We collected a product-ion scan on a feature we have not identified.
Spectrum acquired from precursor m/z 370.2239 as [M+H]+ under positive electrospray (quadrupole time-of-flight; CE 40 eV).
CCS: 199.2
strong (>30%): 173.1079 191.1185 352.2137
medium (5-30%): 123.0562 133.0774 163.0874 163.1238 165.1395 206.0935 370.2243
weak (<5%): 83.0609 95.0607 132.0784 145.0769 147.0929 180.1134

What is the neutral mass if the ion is [M+H]+? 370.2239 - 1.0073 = 369.2166 Da.
Mass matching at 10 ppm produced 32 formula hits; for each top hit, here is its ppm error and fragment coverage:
C20H27N5O2 +0.4 ppm, 100%
C17H28FN5O3 -2.7 ppm, 100%
C18H32N3O3P -4.1 ppm, 100%
C17H31N5O2S -8.7 ppm, 86%
Tie-break: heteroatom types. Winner C20H27N5O2 (+0.4 ppm, RDBE 10); runner-up C17H28FN5O3 needs more element kinds.
Product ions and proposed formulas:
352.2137 C20H26N5O+, loss of water (H2O)
191.1185 C11H15N2O+, loss of C9H13N3O
173.1079 C11H13N2+, loss of C9H15N3O2
165.1395 C10H17N2+, loss of C10H11N3O2
163.1238 C10H15N2+, loss of C10H13N3O2
Parts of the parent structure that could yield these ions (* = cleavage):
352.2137 *CCN(CC*)c1ccc(NC(=O)c2cn(C)nc2C2CCCCC2)nc1
191.1185 *C(=O)c1cn(C)nc1C1CCCCC1
165.1395 *c1cn(C)nc1C1CCCCC1
163.1238 *c1cn(C)nc1C1CCCCC1
Solution: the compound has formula C20H27N5O2 and SMILES Cn1cc(C(=O)Nc2ccc(N3CCOCC3)cn2)c(C2CCCCC2)n1.
